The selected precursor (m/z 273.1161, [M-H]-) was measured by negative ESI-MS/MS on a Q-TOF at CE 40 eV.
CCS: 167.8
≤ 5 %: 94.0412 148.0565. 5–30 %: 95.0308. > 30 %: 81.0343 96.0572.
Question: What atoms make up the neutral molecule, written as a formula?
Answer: C14H15FN4O
Question: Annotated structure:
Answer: Cn1nccc1NC(=O)NC1CC1c1ccc(F)cc1
